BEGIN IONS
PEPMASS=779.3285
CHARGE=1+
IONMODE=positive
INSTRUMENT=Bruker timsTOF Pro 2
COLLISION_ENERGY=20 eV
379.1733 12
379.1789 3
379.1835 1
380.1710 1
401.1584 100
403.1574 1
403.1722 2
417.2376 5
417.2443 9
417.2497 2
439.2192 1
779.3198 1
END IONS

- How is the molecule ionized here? [2M+Na]+
- Theoretical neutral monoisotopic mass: 378.1692
- Formula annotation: C21H22N4O3
- Give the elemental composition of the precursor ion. C42H44N8NaO6+
